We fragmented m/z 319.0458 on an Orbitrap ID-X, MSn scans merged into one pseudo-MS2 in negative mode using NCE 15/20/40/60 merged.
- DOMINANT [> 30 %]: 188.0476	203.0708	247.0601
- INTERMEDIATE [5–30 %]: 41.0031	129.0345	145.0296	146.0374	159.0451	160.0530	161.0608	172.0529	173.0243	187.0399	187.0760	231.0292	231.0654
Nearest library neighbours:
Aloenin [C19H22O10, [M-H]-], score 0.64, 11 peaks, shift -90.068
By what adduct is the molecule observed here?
[M-H]-
Monoisotopic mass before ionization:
320.0532
Candidate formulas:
C15H12O8 (-0.4 ppm), C18H15Cl2F (-1.3 ppm), C8H15ClF2N4O3S (+2.9 ppm); 48 CHNOPSFCl formulas within 5 ppm
Formula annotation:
C15H12O8
Name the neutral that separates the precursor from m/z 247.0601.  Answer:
C2O3
Compound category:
Benzoic acids and derivatives
Annotated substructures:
carboxylic acid; phenol; methoxy; benzene ring
Structure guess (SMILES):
COc1cc(O)c(C(=O)O)c(-c2c(C)cc(C(=O)O)oc2=O)c1
What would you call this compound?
alternarian acid
